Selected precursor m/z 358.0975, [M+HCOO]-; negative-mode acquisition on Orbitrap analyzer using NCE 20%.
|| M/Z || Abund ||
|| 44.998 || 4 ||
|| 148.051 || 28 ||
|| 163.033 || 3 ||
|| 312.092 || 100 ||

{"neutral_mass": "313.0997", "candidate_formulas": "C13H17FN3O3P (+0.4 ppm), C15H15N5OS (-1.4 ppm), C12H21F2NO2S2 (+3.6 ppm), C11H18ClF2N3O3 (-3.8 ppm); 21 CHNOPSFCl formulas within 5 ppm", "formula": "C15H15N5OS", "fragments": "312.092 C15H14N5OS-, 163.033 C8H7N2S-, 148.051 C7H6N3O-", "rdbe": "11", "groups": "amide; thiophene; pyrazole; pyrimidine", "smiles": "Cc1cc(CNC(=O)c2cc(-c3cccs3)nn2C)ncn1"}
